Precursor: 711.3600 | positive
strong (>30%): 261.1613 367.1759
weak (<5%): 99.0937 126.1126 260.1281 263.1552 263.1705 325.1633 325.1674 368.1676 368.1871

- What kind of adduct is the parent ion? [2M+Na]+
- What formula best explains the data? C18H24N4O3
- Product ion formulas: 325.1633 C16H22N4NaO2+
- rdbe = 9
- Assigned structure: Cc1ccc(OC(C)C(=O)N2CCN(Cc3noc(C)n3)CC2)cc1
- MS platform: Bruker timsTOF Pro 2
- Collision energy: 40 eV
- CCS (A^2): 276.9
